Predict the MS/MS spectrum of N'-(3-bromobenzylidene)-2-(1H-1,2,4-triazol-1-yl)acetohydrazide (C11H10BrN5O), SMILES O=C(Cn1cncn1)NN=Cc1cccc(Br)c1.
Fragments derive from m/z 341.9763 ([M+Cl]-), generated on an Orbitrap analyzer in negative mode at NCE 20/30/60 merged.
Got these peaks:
strong (>30%): 68.025 305.999
medium (5-30%): 41.998 78.918 108.020 111.025 125.046
weak (<5%): 117.045 277.993
